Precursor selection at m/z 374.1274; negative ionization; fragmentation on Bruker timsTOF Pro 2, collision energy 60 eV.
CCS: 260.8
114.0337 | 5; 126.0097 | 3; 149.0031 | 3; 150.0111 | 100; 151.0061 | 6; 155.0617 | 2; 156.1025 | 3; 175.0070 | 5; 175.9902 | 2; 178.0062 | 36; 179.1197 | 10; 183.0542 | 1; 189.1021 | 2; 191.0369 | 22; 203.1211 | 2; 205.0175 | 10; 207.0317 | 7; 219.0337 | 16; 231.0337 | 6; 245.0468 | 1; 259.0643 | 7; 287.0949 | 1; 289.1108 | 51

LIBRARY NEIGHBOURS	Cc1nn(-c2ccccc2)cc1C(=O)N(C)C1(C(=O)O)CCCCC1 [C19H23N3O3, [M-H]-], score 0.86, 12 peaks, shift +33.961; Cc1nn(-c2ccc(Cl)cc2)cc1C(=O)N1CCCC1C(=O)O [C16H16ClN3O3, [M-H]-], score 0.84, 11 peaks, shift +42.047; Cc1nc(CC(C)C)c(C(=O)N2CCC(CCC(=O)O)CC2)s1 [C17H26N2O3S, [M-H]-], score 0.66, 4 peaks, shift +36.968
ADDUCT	[M-H]-
CANDIDATE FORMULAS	C9H20ClF2N9O3 (+0.3 ppm), C19H22ClN3O3 (-0.8 ppm), C11H22N9O2PS (-2.1 ppm), C13H28ClFN3O2PS (+9.2 ppm), C14H28ClF2N3S2 (-9.2 ppm); 96 CHNOPSFCl formulas within 10 ppm
FORMULA	C19H22ClN3O3
FRAGMENTS	259.0643 C14H12ClN2O-; 219.0337 C11H8ClN2O-; 207.0317 C10H8ClN2O-; 205.0175 C10H6ClN2O-; 191.0369 C10H8ClN2-
GROUPS	carboxylic acid, amide, benzene ring, piperidine, pyrazole, aryl chloride
SMILES	Cc1nn(-c2ccc(Cl)cc2)cc1C(=O)N1CCCC(CCC(=O)O)C1
